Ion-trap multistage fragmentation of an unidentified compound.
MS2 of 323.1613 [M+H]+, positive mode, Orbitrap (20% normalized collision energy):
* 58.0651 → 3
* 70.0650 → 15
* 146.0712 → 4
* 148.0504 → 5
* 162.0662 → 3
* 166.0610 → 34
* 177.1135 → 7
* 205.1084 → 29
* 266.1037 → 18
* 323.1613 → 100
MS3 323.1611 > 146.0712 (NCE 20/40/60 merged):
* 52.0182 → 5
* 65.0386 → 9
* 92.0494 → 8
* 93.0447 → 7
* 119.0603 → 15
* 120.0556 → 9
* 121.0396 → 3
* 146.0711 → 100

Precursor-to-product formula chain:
C17H19N6O+ -(C9H11N3O)-> C8H8N3+
Question: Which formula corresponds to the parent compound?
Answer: C17H18N6O
Question: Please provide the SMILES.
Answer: CN1CCN(c2ncncc2-c2nc(-c3ccccc3)no2)CC1
